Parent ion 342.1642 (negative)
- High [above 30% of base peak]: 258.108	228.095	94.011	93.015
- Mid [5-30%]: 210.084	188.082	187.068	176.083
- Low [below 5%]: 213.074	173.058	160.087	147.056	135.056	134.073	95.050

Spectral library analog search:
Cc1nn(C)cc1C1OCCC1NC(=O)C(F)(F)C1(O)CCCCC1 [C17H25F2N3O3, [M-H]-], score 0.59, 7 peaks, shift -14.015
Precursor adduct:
[M-H]-
Formulas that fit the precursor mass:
C18H27ClFNO2 (+0.1 ppm), C9H23F2N9OS (+0.1 ppm), C11H29N5O3S2 (+0.9 ppm), C16H23F2N3O3 (+2.1 ppm), C12H19F2N9O (+9.9 ppm); 44 CHNOPSFCl formulas within 10 ppm
Chemical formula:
C16H23F2N3O3
Which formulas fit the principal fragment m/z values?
258.108 C11H14F2N3O2-; 228.095 C10H12F2N3O-; 210.084 C10H10F2N3-; 188.082 C10H10N3O-; 176.083 C9H10N3O-; 95.050 C6H7O-; 94.011 C2H2F2NO-; 93.015 C3H3F2O-
Structure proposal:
Cc1c(C2OCCC2NC(=O)C(F)(F)C2(O)CCCC2)cnn1C
State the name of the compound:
N-[(2R,3S)-2-(1,5-dimethyl-1H-pyrazol-4-yl)oxolan-3-yl]-2,2-difluoro-2-(1-hydroxycyclopentyl)acetamide
Which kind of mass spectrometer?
Bruker timsTOF Pro 2
Collision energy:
40 eV
Collision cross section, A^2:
180.1
